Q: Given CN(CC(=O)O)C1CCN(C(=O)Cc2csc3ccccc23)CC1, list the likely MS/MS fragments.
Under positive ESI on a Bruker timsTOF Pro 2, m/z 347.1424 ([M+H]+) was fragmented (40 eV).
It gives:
> 30 %: 84.081, 147.027, 188.053 | 5–30 %: 110.060, 161.042, 187.022, 258.095 | ≤ 5 %: 82.065, 102.055, 174.038, 186.037, 202.034, 230.100
